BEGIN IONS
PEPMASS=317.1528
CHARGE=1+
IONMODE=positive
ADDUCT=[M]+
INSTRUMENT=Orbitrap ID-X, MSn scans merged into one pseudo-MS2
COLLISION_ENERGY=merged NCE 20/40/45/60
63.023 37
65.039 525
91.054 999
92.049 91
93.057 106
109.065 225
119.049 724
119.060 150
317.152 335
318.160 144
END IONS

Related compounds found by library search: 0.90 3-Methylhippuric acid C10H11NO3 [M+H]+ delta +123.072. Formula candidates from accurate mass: C12H21ClFN7 (+0.8 ppm), C20H19N3O (+1.7 ppm), C12H20F5N3O (+2.2 ppm); 16 CHNOPSFCl formulas within 5 ppm. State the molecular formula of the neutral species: C20H19N3O. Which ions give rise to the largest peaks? 119.060 C7H7N2+, 119.049 C8H7O+, 93.057 C6H7N+, 92.049 C6H6N+, 91.054 C7H7+, 63.023 C5H3+. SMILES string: Cc1cccc(C(=O)Nc2ccc(NCc3cccnc3)cc2)c1.
